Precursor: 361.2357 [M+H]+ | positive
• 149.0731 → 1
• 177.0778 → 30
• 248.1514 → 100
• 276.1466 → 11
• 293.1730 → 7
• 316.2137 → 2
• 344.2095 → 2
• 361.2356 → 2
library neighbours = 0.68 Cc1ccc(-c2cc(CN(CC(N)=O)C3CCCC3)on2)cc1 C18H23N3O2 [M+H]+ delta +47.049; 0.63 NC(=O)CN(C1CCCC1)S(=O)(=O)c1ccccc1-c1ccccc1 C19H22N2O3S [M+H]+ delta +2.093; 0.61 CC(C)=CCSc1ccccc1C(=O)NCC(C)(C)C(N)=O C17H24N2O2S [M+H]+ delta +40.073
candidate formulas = C18H28N6O2 (+2.9 ppm), C13H29ClN10 (+5.3 ppm), C19H33FO5 (-7.7 ppm), C19H37O2PS (+9.0 ppm); 28 CHNOPSFCl formulas within 10 ppm
formula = C18H28N6O2
groups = amide, pyrrolidine
smiles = CC1(C(N)=O)CCN(c2nnc(C(=O)N3CCCC3)n2CCC2CC2)C1
instrument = Bruker timsTOF Pro 2
collision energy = 40 eV
ccs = 189.2
